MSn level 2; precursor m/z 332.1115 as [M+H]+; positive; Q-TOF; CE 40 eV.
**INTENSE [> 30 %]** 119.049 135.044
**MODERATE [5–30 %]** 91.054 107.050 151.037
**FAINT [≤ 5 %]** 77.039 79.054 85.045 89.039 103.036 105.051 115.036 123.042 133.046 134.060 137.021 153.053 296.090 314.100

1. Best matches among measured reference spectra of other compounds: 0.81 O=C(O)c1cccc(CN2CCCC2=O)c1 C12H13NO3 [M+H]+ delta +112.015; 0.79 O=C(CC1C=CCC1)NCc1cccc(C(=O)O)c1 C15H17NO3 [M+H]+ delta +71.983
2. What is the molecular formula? C15H16F3NO4
3. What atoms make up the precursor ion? C15H17F3NO4+
4. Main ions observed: 151.037 C6H6F3O+, 135.044 C8H7O2+, 119.049 C8H7O+, 91.054 C7H7+, 77.039 C6H5+
5. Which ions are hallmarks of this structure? 91.054 = benzyl/tropylium; 77.039 = phenyl
6. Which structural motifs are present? carboxylic acid, amide, benzene ring, trifluoromethyl
7. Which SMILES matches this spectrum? O=C(O)c1cccc(CNC(=O)C2(C(F)(F)F)CCOCC2)c1
